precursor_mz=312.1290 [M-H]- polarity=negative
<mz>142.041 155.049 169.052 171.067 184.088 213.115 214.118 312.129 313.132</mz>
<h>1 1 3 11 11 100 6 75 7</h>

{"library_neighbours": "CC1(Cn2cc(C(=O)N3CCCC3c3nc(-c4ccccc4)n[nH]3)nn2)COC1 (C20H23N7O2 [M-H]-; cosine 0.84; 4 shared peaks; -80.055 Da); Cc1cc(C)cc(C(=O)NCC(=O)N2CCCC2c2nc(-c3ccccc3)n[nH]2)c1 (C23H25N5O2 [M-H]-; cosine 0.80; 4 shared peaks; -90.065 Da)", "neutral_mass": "313.1361", "formula": "C16H19N5S", "rdbe": "10", "smiles": "CC(C)n1cnc2ccc(CNc3nc(C4CC4)ns3)cc21", "instrument": "Bruker timsTOF Pro 2", "collision_energy": "20/40/60 eV combined", "ccs": "181.1"}
